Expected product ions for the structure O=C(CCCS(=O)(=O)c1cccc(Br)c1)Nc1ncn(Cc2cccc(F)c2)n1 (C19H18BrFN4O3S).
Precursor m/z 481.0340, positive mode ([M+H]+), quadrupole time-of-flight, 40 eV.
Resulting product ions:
low abundance (0-5%): m/z 182.944 83.030
less abundant (5-30%): m/z 288.953 [C10H10BrO3S+] 218.911 [C6H4BrO2S+] 202.916 [C6H4BrOS+] 154.949 [C6H4Br+]
abundant (30-100%): m/z 260.958 [C9H10BrO2S+] 193.089 109.045 [C7H6F+]
Ion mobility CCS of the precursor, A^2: 206.9
